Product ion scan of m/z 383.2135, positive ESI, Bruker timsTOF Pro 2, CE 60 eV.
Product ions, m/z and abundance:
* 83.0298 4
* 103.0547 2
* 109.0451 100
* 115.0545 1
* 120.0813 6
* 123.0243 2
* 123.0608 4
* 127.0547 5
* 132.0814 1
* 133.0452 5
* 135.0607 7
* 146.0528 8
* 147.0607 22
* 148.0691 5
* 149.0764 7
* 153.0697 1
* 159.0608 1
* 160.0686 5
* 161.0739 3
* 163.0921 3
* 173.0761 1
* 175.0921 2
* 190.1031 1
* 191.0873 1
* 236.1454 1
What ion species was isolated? [M+H]+. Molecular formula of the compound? C23H27FN2O2. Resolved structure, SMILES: CC(NCC1(c2ccc(F)cc2)CCOCC1)C(=O)N1CCc2ccccc21.
